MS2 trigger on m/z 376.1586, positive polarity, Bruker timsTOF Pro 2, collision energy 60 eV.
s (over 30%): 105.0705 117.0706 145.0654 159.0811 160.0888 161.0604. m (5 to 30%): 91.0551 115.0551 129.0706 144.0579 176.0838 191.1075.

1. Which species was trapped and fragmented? [M+H]+
2. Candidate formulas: C13H31ClN3O3PS (+0.3 ppm), C15H20F3N5O3 (-1.3 ppm), C20H25NO4S (+2.4 ppm), C14H25ClF3N3O3 (-6.2 ppm); 83 CHNOPSFCl formulas within 10 ppm
3. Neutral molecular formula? C20H25NO4S
4. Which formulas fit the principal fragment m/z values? 161.0604 C10H9O2+; 160.0888 C11H12O+; 159.0811 C11H11O+; 145.0654 C10H9O+; 105.0705 C8H9+
5. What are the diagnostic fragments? 91.0551 = benzyl/tropylium
6. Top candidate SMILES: COc1ccc(C2CCCN2S(=O)(=O)c2ccc(C)cc2C)cc1OC
